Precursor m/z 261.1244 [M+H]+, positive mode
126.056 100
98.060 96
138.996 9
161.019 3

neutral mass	260.1161
formula	C14H16N2O3
fragments	126.056 C6H8NO2+, 98.060 C5H8NO+
smiles	O=C1CCCN1CC(=O)N1CCOc2ccccc21
instrument	Bruker timsTOF Pro 2
collision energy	20 eV
ccs	226.7
